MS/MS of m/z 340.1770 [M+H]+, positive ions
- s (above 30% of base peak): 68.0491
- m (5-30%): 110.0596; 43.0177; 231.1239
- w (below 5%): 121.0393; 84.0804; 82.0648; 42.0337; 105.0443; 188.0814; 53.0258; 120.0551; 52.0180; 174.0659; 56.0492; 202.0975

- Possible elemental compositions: C18H21N5O2 (+0.6 ppm), C18H29NOS2 (+2.0 ppm), C13H22ClN9 (+3.1 ppm), C17H25NO6 (+4.5 ppm), C17H26ClN3O2 (-4.8 ppm); 17 CHNOPSFCl formulas within 5 ppm
- Best-fit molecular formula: C18H21N5O2
- Major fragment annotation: 231.1239 C12H15N4O+, 121.0393 C6H5N2O+, 110.0596 C6H8NO+, 68.0491 C4H6N+
- What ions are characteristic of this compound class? 84.0804 = tetrahydropyridinium (piperidine type)
- Which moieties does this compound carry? tertiary amine, pyridine, piperidine
- SMILES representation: Cc1noc(C)c1CN1CCCC(c2nc(-c3ccncc3)no2)C1
- MS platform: Orbitrap ID-X
- Collision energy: NCE 60
